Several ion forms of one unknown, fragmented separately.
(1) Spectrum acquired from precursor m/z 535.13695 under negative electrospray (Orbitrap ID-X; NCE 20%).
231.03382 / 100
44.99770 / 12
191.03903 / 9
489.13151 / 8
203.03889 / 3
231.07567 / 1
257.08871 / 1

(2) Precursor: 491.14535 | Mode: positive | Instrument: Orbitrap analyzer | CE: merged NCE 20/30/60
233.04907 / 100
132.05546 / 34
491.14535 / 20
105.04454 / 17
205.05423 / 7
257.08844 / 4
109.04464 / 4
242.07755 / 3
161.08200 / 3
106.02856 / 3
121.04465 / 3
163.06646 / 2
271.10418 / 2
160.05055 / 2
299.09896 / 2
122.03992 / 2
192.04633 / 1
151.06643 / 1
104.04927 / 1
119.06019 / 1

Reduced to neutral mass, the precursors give 490.1387 from 535.13695 as [M+HCOO]-; 490.1381 from 491.14535 as [M+H]+.
Question: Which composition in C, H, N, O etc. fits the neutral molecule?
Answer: C25H20F2N6OS
Question: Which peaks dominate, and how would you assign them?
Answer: from the [M+H]+ precursor, 257.08844 C15H11F2N2+; 242.07755 C15H10F2N+; 233.04907 C10H9N4OS+; 205.05423 C9H9N4S+; 109.04464 C7H6F+
Question: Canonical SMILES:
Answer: Cn1c(SCC(=O)N2N=C(c3ccc(F)cc3)CC2c2ccc(F)cc2)nnc1-c1ccncc1
